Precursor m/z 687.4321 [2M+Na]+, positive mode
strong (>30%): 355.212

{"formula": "C18H28N4O2", "rdbe": "7", "instrument": "Bruker timsTOF Pro 2", "collision_energy": "20/40/60 eV combined", "ccs": "264.9"}
